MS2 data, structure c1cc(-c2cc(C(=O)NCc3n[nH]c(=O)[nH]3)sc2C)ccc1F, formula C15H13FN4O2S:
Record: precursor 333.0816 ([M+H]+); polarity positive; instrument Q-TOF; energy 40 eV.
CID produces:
(219.0281,1.00) <C12H8FOS+>; (147.0611,0.21); (221.0262,0.07); (191.0327,0.03) <C11H8FS+>.
